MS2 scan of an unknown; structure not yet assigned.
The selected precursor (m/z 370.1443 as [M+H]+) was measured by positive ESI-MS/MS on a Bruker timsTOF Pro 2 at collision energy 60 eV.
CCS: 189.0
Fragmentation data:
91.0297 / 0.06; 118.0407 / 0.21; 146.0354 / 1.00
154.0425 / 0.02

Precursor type [M+H]+; M(neutral) = 370.1443 - 1.0073 = 369.1370 Da.
Formula: C19H20ClN5O, +3.8 ppm, RDBE 12 (one of 84 candidates at 10 ppm).
Top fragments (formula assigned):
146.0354 C7H4N3O+, loss of C12H17ClN2
118.0407 C6H4N3+, loss of C13H17ClN2O
Suggested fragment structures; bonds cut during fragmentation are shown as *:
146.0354 *C(=O)c1cnn2cccnc12
118.0407 *c1cnn2cccnc12
What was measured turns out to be Cc1ccc(Cl)cc1N1CCC(CNC(=O)c2cnn3cccnc23)C1, i.e. C19H20ClN5O.
